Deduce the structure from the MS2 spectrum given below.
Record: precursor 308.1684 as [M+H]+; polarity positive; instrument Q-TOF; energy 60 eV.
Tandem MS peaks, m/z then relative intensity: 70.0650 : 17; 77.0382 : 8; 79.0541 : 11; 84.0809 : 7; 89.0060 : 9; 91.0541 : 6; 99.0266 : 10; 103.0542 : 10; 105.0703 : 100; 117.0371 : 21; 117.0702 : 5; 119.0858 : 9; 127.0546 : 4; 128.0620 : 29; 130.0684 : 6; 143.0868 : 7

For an [M+H]+ ion, the uncharged species has mass 308.1684 - 1.0073 = 307.1611 Da.
Even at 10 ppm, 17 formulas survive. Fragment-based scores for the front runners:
C15H19F2N5 +0.9 ppm, 86%
C17H25NO2S +1.7 ppm, 100%
C10H22FN7OS +6.7 ppm, 92%
The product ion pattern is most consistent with C17H25NO2S (mass error +1.7 ppm, RDBE 6).
Formulas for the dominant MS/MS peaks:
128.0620 C10H8+, loss of C7H18NO2S
117.0371 C5H9OS+, loss of C12H17NO
105.0703 C8H9+, loss of C9H17NO2S
103.0542 C8H7+, loss of C9H19NO2S
99.0266 C5H7S+, loss of C12H19NO2
79.0541 C6H7+, loss of C11H19NO2S
70.0650 C4H8N+, loss of C13H18O2S
Which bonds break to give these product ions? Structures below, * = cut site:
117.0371 *C1CCS(=O)CC1
105.0703 *Cc1ccc(C)cc1
103.0542 *Cc1ccc(C)cc1
79.0541 *c1ccc(*)cc1
So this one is N-methyl-4-(4-methylphenyl)-N-(1-oxo-1lambda4-thian-4-yl)butanamide, C17H25NO2S, with SMILES Cc1ccc(CCCC(=O)N(C)C2CCS(=O)CC2)cc1.
